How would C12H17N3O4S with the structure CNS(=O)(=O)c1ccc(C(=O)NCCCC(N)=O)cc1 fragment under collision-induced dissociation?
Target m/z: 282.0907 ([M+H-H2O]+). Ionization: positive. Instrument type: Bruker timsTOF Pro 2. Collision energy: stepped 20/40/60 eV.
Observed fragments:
Strong (above 30% of base peak): 70.065 [C4H8N+] / 116.071 [C5H10NO2+] / 139.032 / 103.054 | Medium (5-30%): 77.039 [C6H5+] / 236.085 / 141.029 / 125.015
